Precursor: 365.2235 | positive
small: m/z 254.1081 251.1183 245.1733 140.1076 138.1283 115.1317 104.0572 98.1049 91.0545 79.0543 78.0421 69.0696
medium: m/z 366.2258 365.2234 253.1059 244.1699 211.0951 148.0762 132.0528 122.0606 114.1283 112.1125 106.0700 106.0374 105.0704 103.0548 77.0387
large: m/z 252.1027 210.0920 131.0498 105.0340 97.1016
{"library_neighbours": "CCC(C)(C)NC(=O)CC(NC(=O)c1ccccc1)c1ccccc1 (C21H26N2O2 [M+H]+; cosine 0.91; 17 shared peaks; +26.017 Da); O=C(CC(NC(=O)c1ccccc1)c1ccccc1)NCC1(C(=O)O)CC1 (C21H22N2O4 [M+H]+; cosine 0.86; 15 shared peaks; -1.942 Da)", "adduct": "[M+H]+", "candidate_formulas": "C16H28N8S (+1.3 ppm), C23H28N2O2 (+3.1 ppm), C15H32N4O4S (+4.9 ppm), C19H34ClFO3 (-5.0 ppm), C12H28N8O5 (-5.6 ppm); 34 CHNOPSFCl formulas within 10 ppm", "formula": "C23H28N2O2", "groups": "amide; benzene ring", "smiles": "O=C(CC(NC(=O)c1ccccc1)c1ccccc1)NC1CCCCCC1", "name": "N-cycloheptyl-3-phenyl-3-(phenylformamido)propanamide", "instrument": "Bruker timsTOF Pro 2", "collision_energy": "20/40/60 eV combined", "ccs": "200.5"}
